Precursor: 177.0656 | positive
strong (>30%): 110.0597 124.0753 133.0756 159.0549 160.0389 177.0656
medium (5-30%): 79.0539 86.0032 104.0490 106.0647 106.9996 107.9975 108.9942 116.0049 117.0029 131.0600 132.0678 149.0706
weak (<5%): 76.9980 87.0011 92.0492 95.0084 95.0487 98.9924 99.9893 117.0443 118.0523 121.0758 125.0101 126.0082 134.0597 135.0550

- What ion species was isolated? [M+H]+
- Exact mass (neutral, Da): 176.0586
- MolecularFormula: C9H8N2O2
- What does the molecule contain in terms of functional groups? carboxylic acid, pyridine, pyrazole
- Resolved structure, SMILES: Cc1ccn2ncc(C(=O)O)c2c1
- Which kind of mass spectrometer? Orbitrap ID-X
- Which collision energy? 30% (normalized)
